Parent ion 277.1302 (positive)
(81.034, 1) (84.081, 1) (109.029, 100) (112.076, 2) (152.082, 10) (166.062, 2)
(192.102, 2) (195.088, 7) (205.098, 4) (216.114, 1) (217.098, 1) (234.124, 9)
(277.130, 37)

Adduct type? [M+H]+
neutral_monoisotopic_mass: 276.1222
Candidate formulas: C13H16N4O3 (+2.5 ppm), C11H18F2N4S (+3.3 ppm), C10H20ClF3N2O (+4.7 ppm), C8H17ClN8O (+5.6 ppm), C13H19ClF2N2 (+8.8 ppm); 17 CHNOPSFCl formulas within 10 ppm
Formula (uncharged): C13H16N4O3
Fragment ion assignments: 234.124 C12H16N3O2+, 195.088 C8H11N4O2+, 152.082 C7H10N3O+, 109.029 C6H5O2+
Contained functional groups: amide; piperidine; furan
Best-matching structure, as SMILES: Cc1cocc1C(=O)N1CCCC(c2nnc(N)o2)C1
Which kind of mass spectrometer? Bruker timsTOF Pro 2
Collision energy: 20/40/60 eV combined
CCS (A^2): 160.0
